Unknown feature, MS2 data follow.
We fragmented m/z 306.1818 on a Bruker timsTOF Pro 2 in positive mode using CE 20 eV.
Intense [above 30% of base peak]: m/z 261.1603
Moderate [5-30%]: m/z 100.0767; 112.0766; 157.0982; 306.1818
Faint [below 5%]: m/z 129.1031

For [M+H]+ the neutral molecule weighs 306.1818 - 1.0073 = 305.1745.
10 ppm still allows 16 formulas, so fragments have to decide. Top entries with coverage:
C9H23N9OS -0.3 ppm, 100%
C13H24FN3O4 -1.8 ppm, 100%
C16H23N3O3 +1.9 ppm, 100%
Parsimony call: C16H23N3O3 (+1.9 ppm, RDBE 7) beats C9H23N9OS, which covers the fragments equally but needs more heteroatom kinds.
The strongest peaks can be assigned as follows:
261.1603 C15H21N2O2+, loss of formamide (or NH3 + CO) (CH3NO)
157.0982 C7H13N2O2+, loss of C9H11NO
112.0766 C6H10NO+, loss of C10H14N2O2
100.0767 C5H10NO+, loss of C11H14N2O2; methylene-morpholinium
Structure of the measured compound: (2R,3S)-4-{[(3-ethylphenyl)carbamoyl]methyl}-2-methylmorpholine-3-carboxamide, C16H23N3O3, CCc1cccc(NC(=O)CN2CCOC(C)C2C(N)=O)c1.
